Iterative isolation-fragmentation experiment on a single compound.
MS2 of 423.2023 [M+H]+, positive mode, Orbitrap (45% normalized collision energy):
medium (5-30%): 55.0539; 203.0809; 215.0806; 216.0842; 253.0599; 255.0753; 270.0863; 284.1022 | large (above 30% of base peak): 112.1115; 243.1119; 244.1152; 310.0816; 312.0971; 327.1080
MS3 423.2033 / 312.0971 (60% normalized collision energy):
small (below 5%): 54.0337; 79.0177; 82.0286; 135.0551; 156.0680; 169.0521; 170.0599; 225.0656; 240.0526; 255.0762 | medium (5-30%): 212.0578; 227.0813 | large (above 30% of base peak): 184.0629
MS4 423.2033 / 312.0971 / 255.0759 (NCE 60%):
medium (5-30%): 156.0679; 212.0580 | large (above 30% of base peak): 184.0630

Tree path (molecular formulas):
C23H27N4O4+, minus C7H13N gives C16H14N3O4+, minus C2H3NO gives C14H11N2O3+
Q: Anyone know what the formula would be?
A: C23H26N4O4
Q: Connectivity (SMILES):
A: COc1ccc(-n2c(=O)n(C)c(=O)c3cc(C(=O)NC4CCCCCC4)cnc32)cc1
Q: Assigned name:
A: N-CYCLOHEPTYL-1-(4-METHOXYPHENYL)-3-METHYL-2,4-DIOXO-1H,2H,3H,4H-PYRIDO[2,3-D]PYRIMIDINE-6-CARBOXAMIDE
